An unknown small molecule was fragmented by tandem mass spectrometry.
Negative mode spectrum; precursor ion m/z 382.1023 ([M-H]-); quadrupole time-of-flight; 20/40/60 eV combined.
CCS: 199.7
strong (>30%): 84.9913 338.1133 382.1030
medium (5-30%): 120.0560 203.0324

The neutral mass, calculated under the [M-H]- assumption, is 382.1023 + 1.0073 = 383.1096 Da.
Exam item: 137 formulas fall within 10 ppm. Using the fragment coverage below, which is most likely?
C13H22ClN3O8 +0.1 ppm, 100%
C12H22N3O9P +0.5 ppm, 100%
C17H16F3N3O4 +0.7 ppm, 100%
C15H13N9O4 +1.4 ppm, 100%
The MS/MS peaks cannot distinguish C17H16F3N3O4 from C15H13N9O4. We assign C17H16F3N3O4 (+0.7 ppm error, RDBE 10).
Fragment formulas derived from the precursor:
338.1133 C16H15F3N3O2-, loss of carbon dioxide (CO2)
203.0324 C9H6F3O2-, loss of C8H9N3O2
120.0560 C6H6N3-, loss of C11H9F3O4
84.9913 CF3O-, loss of C16H15N3O3
Possible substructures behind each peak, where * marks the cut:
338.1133 *c1cnc(CN2CCOC(c3cccc(OC(F)(F)F)c3)C2)cn1
84.9913 *OC(F)(F)F
Formula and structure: C17H16F3N3O4; O=C(O)c1cnc(CN2CCOC(c3cccc(OC(F)(F)F)c3)C2)cn1
